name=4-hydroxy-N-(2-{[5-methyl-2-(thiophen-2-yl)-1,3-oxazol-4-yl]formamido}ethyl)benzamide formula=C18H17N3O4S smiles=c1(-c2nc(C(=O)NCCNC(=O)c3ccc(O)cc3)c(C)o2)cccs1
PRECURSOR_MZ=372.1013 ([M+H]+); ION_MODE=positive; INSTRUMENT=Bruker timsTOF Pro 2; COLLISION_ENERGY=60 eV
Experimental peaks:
> 30 %: 121.029 [C7H5O2+] 93.034 [C6H5O+] 191.028 [C9H7N2OS+]. 5–30 %: 122.006 [C6H4NS+] 192.012 [C9H6NO2S+] 149.017 [C7H5N2S+] 235.054 [C11H11N2O2S+] 164.017 [C8H6NOS+].
Ion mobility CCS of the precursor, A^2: 195.4
